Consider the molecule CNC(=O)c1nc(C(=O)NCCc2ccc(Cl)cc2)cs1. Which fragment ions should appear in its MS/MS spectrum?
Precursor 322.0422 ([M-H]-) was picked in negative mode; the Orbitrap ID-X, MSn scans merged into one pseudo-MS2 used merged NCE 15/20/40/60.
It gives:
41.9984: 22 (CNO-)
50.0034: 741 (C3N-)
65.9983: 57
67.0301: 31
81.9756: 229 (C3NS-)
83.9912: 837 (C3H2NS-)
106.0172: 53
126.9972: 464 (C4H3N2OS-)
140.0051: 26
265.0208: 1000 (C12H10ClN2OS-)
322.0417: 20 (C14H13ClN3O2S-)
